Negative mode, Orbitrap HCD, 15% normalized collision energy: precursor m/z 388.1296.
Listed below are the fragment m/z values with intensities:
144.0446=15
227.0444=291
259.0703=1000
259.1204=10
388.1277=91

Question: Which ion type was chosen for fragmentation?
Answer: [M-H]-
Question: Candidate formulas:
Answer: C14H29ClNO7P (-0.4 ppm), C22H19N3O4 (-1.7 ppm), C16H30Cl2FNO2S (+2.7 ppm), C20H18F3N3O2 (+4.5 ppm); 60 CHNOPSFCl formulas within 5 ppm
Question: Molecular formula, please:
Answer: C22H19N3O4
Question: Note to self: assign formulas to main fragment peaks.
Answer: 259.0703 C13H11N2O4-; 227.0444 C12H7N2O3-
Question: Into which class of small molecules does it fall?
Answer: Organic acids and derivatives / Carboxylic acids and derivatives
Question: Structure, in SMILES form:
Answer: COC(=O)C(Cc1c[nH]c2ccccc12)NC(=O)c1cc(=O)[nH]c2ccccc12
